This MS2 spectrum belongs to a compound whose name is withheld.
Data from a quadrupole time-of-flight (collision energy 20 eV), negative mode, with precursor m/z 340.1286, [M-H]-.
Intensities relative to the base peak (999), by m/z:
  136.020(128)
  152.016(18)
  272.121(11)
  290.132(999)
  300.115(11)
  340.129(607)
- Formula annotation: C16H18F3N3O2
- Candidate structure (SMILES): CCn1nc(C(C)C)cc1C(=O)Nc1ccc(F)cc1OC(F)F
